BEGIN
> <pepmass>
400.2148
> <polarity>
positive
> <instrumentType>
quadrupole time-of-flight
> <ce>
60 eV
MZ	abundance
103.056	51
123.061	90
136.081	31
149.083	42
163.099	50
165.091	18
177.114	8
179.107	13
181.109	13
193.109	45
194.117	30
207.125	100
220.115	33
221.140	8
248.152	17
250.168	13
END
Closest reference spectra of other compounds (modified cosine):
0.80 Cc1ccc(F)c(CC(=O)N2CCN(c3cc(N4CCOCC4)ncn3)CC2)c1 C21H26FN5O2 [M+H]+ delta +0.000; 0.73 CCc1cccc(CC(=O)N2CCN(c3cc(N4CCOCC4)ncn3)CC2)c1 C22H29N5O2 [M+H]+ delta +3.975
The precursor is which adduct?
[M+H]+
Which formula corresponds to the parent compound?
C21H26FN5O2
What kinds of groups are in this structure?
amide; benzene ring; piperazine; morpholine; pyrimidine; aryl fluoride
Can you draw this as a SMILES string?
CC(C(=O)N1CCN(c2cc(N3CCOCC3)ncn2)CC1)c1ccccc1F
Identify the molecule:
2-(2-fluorophenyl)-1-{4-[6-(morpholin-4-yl)pyrimidin-4-yl]piperazin-1-yl}propan-1-one
